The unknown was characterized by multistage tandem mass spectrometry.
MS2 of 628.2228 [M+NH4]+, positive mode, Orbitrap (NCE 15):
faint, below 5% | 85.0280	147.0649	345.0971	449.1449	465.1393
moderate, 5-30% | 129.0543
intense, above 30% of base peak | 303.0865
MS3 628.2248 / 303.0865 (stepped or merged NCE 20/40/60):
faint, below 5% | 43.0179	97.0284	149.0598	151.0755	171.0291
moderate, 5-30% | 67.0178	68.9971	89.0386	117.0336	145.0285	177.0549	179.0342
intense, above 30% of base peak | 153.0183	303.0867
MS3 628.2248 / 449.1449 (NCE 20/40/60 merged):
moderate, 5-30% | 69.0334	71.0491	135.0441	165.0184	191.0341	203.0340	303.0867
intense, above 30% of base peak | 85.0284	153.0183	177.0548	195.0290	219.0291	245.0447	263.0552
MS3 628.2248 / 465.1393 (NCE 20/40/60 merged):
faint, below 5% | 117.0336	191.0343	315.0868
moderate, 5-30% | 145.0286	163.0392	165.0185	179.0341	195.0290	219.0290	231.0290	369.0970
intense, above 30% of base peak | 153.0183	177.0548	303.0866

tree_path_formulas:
C28H38NO15+, minus C12H23NO9 gives C16H15O6+
C28H38NO15+, minus C6H13NO5 gives C22H25O10+
C28H38NO15+, minus C6H13NO4 gives C22H25O11+
1. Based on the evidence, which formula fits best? C28H34O15
2. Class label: Flavonoid glycosides
3. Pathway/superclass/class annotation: Shikimates and Phenylpropanoids > Flavonoids > Flavanones
4. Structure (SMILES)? COc1ccc(C2CC(=O)c3c(O)cc(OC4OC(CO)C(O)C(O)C4OC4OC(C)C(O)C(O)C4O)cc3O2)cc1O
5. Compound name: Neohesperidin
